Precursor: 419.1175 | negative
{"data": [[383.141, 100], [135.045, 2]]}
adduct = [M+Cl]-
candidate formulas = C17H20N8OS (+0.1 ppm), C21H21FN2O4 (-1.1 ppm), C14H18F2N8O3 (+2.9 ppm), C15H27Cl2FN4O2 (-3.7 ppm); 59 CHNOPSFCl formulas within 5 ppm
formula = C21H21FN2O4
fragments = 383.141 C21H20FN2O4-
groups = carboxylic acid, amide, benzene ring, piperidine, aryl fluoride
smiles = O=C(Cc1cccc(C(=O)O)c1)NC1CCN(C(=O)c2ccccc2F)CC1
instrument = Orbitrap ID-X
collision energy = 20% (normalized)
